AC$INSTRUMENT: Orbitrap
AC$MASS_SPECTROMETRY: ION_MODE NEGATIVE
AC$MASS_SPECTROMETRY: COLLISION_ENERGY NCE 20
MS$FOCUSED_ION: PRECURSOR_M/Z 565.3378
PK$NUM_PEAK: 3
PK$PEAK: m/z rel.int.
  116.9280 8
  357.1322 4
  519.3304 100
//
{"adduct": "[M+HCOO]-", "candidate_formulas": "C30H48O7 (-0.8 ppm), C21H47F3N6O3S (+2.6 ppm), C28H47F3O5 (+3.9 ppm); 53 CHNOPSFCl formulas within 5 ppm", "formula": "C30H48O7", "fragments": "519.3304 C30H47O7-", "class": "Lipids and lipid-like molecules > Prenol lipids > Triterpenoids", "np_class": "Terpenoids > Triterpenoids", "smiles": "CC1(C)CCC2(C(=O)O)CCC3(C)C(=CCC4C5(C)CC(O)C(O)C(CO)(CO)C5CCC43C)C2C1O", "name": "Bellericagenin B", "main_genus": "Poraqueiba"}
